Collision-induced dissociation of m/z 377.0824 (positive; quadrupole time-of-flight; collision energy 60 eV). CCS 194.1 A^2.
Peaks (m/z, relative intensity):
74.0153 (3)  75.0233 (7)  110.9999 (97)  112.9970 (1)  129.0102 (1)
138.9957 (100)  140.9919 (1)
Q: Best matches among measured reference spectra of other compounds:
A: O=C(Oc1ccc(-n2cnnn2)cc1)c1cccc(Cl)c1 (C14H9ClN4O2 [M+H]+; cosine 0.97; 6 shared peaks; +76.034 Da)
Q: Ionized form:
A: [M+H]+
Q: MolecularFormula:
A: C19H18Cl2N2O2
Q: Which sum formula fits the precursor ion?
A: C19H19Cl2N2O2+
Q: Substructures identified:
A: amide, benzene ring, piperidine, aryl chloride
Q: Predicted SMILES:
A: c1cc(Cl)ccc1C(=O)N1CCC(C(=O)Nc2ccc(Cl)cc2)CC1
Q: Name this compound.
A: 1-(4-chlorobenzoyl)-N-(4-chlorophenyl)piperidine-4-carboxamide
